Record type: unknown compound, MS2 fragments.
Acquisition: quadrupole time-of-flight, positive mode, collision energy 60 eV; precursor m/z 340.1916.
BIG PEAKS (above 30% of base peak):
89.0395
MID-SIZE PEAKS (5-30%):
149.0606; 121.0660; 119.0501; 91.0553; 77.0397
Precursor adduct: [M+H]+. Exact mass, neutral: 339.1834. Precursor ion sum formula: C21H26NO3+. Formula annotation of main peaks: 149.0606 C9H9O2+, 121.0660 C8H9O+, 119.0501 C8H7O+, 91.0553 C7H7+, 89.0395 C7H5+, 77.0397 C6H5+. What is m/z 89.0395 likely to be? C7H5+. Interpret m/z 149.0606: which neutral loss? C12H17NO. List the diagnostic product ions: 91.0553 = benzyl/tropylium; 77.0397 = phenyl. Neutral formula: C21H25NO3. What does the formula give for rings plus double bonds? 10. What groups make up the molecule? amide; alcohol; methoxy; benzene ring; piperidine. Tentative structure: COCc1cccc(C(=O)N2CCC(c3ccccc3)C(CO)C2)c1. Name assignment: [(3R,4R)-1-[3-(methoxymethyl)benzoyl]-4-phenylpiperidin-3-yl]methanol.
